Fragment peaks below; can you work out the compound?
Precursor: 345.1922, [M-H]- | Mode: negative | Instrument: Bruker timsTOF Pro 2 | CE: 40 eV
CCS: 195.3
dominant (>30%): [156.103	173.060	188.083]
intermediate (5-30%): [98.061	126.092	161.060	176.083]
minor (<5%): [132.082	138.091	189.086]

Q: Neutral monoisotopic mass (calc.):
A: 346.2005
Q: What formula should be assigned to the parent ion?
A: C18H25N4O3-
Q: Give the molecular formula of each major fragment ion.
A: 188.083 C10H10N3O-, 176.083 C9H10N3O-, 156.103 C8H14NO2-, 126.092 C7H12NO-, 98.061 C5H8NO-
Q: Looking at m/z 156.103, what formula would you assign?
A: C8H14NO2-
Q: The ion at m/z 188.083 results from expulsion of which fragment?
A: C8H15NO2
Q: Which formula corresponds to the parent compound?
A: C18H26N4O3
Q: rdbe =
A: 8
Q: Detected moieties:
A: amide, pyridine, pyrazole
Q: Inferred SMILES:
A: CCC1CC(C(=O)NCc2c(C)nc3c(c2C)c(=O)[nH]n3C)CCO1
